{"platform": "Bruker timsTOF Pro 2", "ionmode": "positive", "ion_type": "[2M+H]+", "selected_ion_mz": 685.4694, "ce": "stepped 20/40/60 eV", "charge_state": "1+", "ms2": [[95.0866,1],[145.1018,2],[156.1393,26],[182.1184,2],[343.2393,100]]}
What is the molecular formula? C21H30N2O2. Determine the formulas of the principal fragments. 343.2393 C21H31N2O2+; 156.1393 C9H18NO+. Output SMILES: C(=O)(NC1CC(c2ccccc2C)C1)N1CC(COC)(C2CCC2)C1.
